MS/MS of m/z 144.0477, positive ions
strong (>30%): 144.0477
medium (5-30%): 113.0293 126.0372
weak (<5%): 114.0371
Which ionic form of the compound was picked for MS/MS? [M+H-2H2O]+
Formula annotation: C6H13NO3S
Peak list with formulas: 126.0372 C6H8NS+; 113.0293 C5H7NS+
Structure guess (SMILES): NC(CSCCCO)C(=O)O
Name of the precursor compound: Fudosteine
Instrument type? Orbitrap ID-X
Collision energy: NCE 20%
